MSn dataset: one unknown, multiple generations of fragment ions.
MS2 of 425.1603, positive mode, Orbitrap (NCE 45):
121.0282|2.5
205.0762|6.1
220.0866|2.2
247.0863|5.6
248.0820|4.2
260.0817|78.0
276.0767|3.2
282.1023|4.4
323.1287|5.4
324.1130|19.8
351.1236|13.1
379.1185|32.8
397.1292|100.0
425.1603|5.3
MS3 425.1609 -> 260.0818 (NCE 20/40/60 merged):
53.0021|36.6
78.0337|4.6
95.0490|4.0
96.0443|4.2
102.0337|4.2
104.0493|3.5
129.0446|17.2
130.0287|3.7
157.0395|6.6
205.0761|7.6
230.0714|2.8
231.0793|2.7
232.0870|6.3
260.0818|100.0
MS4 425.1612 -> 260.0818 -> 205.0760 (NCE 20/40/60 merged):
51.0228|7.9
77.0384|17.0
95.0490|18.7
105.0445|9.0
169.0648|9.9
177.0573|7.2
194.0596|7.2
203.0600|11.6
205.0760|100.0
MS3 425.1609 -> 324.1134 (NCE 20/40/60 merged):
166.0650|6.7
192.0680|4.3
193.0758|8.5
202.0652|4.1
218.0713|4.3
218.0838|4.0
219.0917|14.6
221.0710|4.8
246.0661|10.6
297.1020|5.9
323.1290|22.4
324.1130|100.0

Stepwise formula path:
C25H21N4O3+ -(C9H11NO2)-> C16H10N3O+ -(C2HNO)-> C14H9N2+
Precursor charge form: [M+H]+
Proposed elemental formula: C25H20N4O3
Title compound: ETHYL 3-[2-PHENYL-4-(PYRIDIN-4-YL)PYRIMIDINE-5-AMIDO]BENZOATE
What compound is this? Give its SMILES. CCOC(=O)c1cccc(NC(=O)c2cnc(-c3ccccc3)nc2-c2ccncc2)c1
